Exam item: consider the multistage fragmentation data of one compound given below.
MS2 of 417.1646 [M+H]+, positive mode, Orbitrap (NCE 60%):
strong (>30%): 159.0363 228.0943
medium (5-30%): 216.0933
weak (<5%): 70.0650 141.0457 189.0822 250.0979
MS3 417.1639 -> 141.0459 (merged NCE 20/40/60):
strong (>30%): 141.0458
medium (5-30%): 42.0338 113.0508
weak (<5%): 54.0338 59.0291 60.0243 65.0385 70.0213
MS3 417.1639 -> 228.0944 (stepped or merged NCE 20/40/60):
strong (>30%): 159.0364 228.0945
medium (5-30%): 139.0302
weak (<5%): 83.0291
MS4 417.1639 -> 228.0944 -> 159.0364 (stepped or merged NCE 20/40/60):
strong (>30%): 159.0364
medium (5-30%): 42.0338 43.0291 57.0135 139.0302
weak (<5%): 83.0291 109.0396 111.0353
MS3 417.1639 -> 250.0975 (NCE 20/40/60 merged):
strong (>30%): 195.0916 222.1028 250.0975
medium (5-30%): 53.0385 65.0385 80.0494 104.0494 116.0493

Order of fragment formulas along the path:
C20H20F3N6O+ -(C14H14F2N4)-> C6H6FN2O+
C20H20F3N6O+ -(C10H8FN3)-> C10H12F2N3O+ -(C4H7N)-> C6H5F2N2O+
C20H20F3N6O+ -(C5H8F3N3)-> C15H12N3O+
1. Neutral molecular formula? C20H19F3N6O
2. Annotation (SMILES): Cn1cc(C(=O)N2CCN(c3ncnc(-c4ccccc4)c3F)CC2)c(C(F)F)n1
